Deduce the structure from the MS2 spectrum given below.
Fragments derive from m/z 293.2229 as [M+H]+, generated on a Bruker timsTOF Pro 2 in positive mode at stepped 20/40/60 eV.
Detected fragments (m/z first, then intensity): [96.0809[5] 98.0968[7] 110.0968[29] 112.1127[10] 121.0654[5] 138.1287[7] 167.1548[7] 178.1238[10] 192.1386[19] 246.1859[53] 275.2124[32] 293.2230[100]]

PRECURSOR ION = C17H29N2O2+
FRAGMENTS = 275.2124 C17H27N2O+; 246.1859 C16H24NO+; 192.1386 C12H18NO+; 112.1127 C7H14N+; 110.0968 C7H12N+
NEUTRAL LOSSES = H2O (water) to 275.2124
FORMULA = C17H28N2O2
GROUPS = alcohol, primary amine, tertiary amine, benzene ring, piperidine
SMILES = Cc1ccccc1OCCCN1CCC(O)(CCN)CC1
